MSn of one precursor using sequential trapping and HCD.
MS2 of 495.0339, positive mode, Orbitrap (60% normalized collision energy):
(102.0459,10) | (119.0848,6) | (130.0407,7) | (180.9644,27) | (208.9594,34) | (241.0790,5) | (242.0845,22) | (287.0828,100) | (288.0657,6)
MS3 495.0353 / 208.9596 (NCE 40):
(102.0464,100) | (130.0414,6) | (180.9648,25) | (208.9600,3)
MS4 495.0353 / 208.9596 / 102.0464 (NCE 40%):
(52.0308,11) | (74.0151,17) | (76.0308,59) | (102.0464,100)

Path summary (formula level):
C24H17BrFN2O4+, minus C15H11FN2O3 gives C9H6BrO+, minus CBrO gives C8H6+
1. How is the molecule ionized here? [M+H]+
2. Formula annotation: C24H16BrFN2O4
3. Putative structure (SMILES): O=C(O)Cc1ccc2oc(-c3ccc(NC(=O)C=Cc4ccc(Br)cc4)c(F)c3)nc2c1
